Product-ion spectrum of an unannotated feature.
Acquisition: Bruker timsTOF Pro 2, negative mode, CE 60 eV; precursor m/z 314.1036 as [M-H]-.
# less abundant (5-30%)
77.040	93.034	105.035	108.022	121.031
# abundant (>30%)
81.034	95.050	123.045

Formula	C17H17NO5
Groups	carboxylic acid; amide; benzene ring; morpholine; furan
Smiles	c1cc(C2COCCN2C(=O)c2ccc(C(=O)O)cc2)oc1C
